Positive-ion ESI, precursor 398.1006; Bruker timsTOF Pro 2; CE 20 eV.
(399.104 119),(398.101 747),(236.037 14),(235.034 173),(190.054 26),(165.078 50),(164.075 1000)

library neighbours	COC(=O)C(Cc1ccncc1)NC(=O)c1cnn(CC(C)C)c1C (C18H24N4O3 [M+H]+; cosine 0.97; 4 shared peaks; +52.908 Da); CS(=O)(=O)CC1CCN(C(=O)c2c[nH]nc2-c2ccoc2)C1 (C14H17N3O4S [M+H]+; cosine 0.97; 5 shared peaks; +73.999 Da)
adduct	[M+H]+
formula	C17H20FN3O3S2
fragments	235.034 C11H8FN2OS+, 164.075 C6H14NO2S+
rdbe	9
smiles	CS(=O)(=O)CC1CCCN1C(=O)Nc1ncc(Cc2ccc(F)cc2)s1
